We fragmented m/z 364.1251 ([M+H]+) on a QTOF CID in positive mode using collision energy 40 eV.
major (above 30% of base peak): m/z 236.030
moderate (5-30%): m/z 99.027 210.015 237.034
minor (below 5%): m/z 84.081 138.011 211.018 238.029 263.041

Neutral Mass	363.1172
Fragments	236.030 C12H11ClNS+, 210.015 C10H9ClNS+
Formula	C18H22ClN3OS
Groups	amide, secondary amine, benzene ring, thiazole, aryl chloride
Smiles	Cc1nc(-c2ccc(Cl)cc2)sc1C(C)NC(=O)CNCC1CC1
